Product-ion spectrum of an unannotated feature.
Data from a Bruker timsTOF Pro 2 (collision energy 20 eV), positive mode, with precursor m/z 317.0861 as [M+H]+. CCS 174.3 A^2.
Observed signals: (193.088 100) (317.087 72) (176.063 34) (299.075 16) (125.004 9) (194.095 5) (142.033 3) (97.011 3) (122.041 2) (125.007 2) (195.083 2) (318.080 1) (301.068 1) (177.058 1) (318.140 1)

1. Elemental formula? C15H13FN4OS
2. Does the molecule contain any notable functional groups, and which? amide; benzene ring; thiophene; aryl fluoride
3. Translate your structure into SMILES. O=C(Cc1cccs1)NCc1nc(-c2ccc(F)cc2)n[nH]1
